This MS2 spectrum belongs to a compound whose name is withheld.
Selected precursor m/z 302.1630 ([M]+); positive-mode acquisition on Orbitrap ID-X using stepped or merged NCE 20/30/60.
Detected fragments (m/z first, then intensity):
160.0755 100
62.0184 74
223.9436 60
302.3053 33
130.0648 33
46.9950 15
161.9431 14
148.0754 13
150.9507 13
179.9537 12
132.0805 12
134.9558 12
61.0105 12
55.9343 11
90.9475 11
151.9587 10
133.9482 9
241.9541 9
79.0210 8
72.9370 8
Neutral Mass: 302.1630
Precursor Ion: C17H22N2O3+
Fragments: 160.0755 C10H10NO+; 148.0754 C9H10NO+; 132.0805 C9H10N+; 130.0648 C9H8N+
Diagnostic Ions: 130.0648 = indolylmethyl (quinolinium)
Formula: C17H22N2O3
Rdbe: 8
Groups: amide; methoxy; benzene ring; indole; morpholine
Smiles: COc1cccc2[nH]cc(CC(=O)N3CCOCC3(C)C)c12
